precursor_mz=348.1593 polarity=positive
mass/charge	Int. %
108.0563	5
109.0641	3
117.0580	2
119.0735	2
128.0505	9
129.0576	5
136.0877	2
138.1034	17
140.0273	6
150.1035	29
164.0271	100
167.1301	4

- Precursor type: [M+H]+
- Molecular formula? C17H22ClN5O
- Best-matching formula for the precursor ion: C17H23ClN5O+
- Which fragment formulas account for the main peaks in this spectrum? 167.1301 C8H15N4+; 164.0271 C9H7ClN+; 140.0273 C7H7ClN+; 138.1034 C7H12N3+; 129.0576 C9H7N+; 128.0505 C9H6N+; 108.0563 C5H6N3+
- Which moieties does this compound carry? amide; aniline nitrogen; benzene ring; aryl chloride
- Report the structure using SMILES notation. CCNc1ccc(Cl)cc1C(=O)NCCc1nnc2n1CCCC2
- Instrument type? Bruker timsTOF Pro 2
- Energy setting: 60 eV
- CCS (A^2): 188.6
